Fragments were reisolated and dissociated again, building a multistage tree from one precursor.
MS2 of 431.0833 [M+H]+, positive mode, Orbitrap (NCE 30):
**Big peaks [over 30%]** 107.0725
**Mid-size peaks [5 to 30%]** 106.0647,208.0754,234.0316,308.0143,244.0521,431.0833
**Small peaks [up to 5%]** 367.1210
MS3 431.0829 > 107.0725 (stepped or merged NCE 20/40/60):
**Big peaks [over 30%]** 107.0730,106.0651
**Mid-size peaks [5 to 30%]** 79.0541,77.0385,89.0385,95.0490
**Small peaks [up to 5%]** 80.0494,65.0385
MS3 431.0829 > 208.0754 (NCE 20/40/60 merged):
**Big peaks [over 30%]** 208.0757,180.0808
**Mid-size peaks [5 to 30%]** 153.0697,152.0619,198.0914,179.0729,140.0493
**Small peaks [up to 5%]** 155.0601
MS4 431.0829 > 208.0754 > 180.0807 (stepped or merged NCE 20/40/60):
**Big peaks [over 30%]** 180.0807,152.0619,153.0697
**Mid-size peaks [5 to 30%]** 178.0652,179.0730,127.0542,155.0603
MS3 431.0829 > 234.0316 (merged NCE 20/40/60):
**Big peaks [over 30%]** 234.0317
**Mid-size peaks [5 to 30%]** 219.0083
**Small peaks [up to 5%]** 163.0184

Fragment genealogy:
C21H20ClN2O4S+ -(C14H11ClNO4S)-> C7H9N+
C21H20ClN2O4S+ -(C7H10ClNO3S)-> C14H10NO+ -(CO)-> C13H10N+
Q: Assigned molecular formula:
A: C21H19ClN2O4S
Q: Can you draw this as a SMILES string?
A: c1cc(OC)ccc1NC(=O)c1ccc(Cl)c(S(=O)(=O)Nc2cccc(C)c2)c1
Q: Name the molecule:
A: 4-chloro-N-(4-methoxyphenyl)-3-(3-toluidinosulfonyl)benzamide
